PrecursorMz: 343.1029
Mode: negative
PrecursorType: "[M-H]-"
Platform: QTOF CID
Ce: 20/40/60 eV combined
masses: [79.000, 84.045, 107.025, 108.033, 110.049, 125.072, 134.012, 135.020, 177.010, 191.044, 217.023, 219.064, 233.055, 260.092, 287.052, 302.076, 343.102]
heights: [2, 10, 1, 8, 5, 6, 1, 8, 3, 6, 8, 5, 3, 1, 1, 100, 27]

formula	C14H15F3N4O3
fragments	217.023 C8H4F3N2O2-, 108.033 C5H4N2O-, 84.045 C4H6NO-
smiles	C(=O)(Nc1ccc(OCC(F)(F)F)nc1)N(C)c1c(C)noc1C
